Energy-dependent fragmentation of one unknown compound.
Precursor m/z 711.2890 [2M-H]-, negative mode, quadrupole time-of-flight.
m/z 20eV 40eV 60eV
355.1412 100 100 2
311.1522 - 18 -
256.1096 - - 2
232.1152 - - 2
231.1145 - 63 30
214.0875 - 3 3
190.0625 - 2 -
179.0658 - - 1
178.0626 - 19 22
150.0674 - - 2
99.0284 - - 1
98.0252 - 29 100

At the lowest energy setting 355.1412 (C18H19N4O4-) is the base peak; at the highest, 98.0252 (C4H4NO2-) is.
fragments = 355.1412 C18H19N4O4-; 311.1522 C17H19N4O2-; 231.1145 C13H15N2O2-; 178.0626 C8H8N3O2-; 98.0252 C4H4NO2-
formula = C18H20N4O4
smiles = C(C)c1ccc(N2CC(C(=O)Nc3ccn(CC(=O)O)n3)CC2=O)cc1
name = 2-{3-[1-(4-ethylphenyl)-5-oxopyrrolidine-3-amido]-1H-pyrazol-1-yl}acetic acid
